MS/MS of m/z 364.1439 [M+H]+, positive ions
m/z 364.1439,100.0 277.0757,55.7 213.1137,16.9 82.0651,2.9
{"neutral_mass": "363.1365", "formula": "C16H21N5O3S", "precursor_ion": "C16H22N5O3S+", "fragments": "277.0757 C12H13N4O2S+, 213.1137 C12H13N4+", "groups": "nitrile; sulfonamide; pyridine; morpholine; pyrrolidine", "smiles": "N#Cc1ccc(N2CC3CCN(S(=O)(=O)N4CCOCC4)C3C2)nc1", "instrument": "Orbitrap ID-X", "collision_energy": "NCE 20"}
